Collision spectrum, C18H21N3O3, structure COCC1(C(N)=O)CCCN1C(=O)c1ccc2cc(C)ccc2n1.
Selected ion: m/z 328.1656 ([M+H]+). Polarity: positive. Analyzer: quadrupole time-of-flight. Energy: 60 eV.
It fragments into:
115.055   0.17
116.051   0.08
140.050   0.06 C10H6N+
142.066   1.00 C10H8N+
